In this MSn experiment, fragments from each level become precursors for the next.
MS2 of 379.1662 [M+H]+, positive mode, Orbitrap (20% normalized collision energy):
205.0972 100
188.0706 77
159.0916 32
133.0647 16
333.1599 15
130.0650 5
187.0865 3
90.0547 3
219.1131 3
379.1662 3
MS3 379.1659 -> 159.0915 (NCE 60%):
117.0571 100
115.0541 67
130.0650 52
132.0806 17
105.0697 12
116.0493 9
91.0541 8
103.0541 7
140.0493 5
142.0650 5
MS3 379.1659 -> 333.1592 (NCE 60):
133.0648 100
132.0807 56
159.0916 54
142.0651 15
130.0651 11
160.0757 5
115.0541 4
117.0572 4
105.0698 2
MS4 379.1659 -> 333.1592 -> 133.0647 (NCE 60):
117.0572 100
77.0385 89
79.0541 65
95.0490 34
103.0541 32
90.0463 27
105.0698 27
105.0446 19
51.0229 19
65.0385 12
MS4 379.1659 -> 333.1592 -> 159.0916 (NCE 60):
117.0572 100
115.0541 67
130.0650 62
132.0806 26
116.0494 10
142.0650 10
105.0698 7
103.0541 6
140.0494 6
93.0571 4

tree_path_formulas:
C22H23N2O4+ -(C12H12O4)-> C10H11N2+
C22H23N2O4+ -(CH2O2)-> C21H21N2O2+ -(C12H12N2O)-> C9H9O+
C22H23N2O4+ -(CH2O2)-> C21H21N2O2+ -(C11H10O2)-> C10H11N2+
{"formula": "C22H22N2O4", "smiles": "O=C(CCc1ccc2c(c1)CCO2)NC(Cc1c[nH]c2ccccc12)C(=O)O"}
